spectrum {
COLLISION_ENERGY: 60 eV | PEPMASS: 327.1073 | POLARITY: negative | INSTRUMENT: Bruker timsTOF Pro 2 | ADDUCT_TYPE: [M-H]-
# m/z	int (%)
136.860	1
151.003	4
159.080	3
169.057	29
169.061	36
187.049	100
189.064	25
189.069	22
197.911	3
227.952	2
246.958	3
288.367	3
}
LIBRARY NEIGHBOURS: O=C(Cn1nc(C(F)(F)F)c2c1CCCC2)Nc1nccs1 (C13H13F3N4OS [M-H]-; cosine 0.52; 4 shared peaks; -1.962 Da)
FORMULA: C14H15F3N4O2
PRECURSOR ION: C14H14F3N4O2-
NAME: N-[(1,2-oxazol-5-yl)methyl]-2-[3-(trifluoromethyl)-4,5,6,7-tetrahydro-1H-indazol-1-yl]acetamide
SMILES: O=C(Cn1nc(C(F)(F)F)c2c1CCCC2)NCc1ccno1
